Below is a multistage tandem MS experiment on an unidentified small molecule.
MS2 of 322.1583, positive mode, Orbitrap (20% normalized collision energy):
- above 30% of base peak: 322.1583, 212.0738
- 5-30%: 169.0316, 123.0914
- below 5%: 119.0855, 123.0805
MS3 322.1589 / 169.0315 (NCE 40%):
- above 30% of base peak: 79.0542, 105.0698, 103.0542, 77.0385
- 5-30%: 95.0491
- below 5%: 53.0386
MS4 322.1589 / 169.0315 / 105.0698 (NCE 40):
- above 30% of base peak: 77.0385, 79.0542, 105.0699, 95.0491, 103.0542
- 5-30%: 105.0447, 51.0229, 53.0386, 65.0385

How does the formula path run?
C16H24N3O2S+, minus C8H15N3 gives C8H9O2S+, minus O2S gives C8H9+
adduct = [M+H]+
formula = C16H23N3O2S
smiles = Cc1ccc(C)c(S(=O)(=O)N(C)Cc2c(C)nn(C)c2C)c1
